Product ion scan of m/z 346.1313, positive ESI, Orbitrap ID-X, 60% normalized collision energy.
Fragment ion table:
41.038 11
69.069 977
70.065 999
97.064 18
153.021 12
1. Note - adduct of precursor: [M+H]+
2. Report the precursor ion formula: C18H21ClN3O2+
3. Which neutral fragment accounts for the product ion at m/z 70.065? C14H13ClN2O2
4. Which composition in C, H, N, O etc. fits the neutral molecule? C18H20ClN3O2
5. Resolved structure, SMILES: O=C(C1CCCC1)N1CCCC1c1nc(-c2cccc(Cl)c2)no1
6. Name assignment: 3-(3-CHLOROPHENYL)-5-(1-CYCLOPENTANECARBONYLPYRROLIDIN-2-YL)-1,2,4-OXADIAZOLE
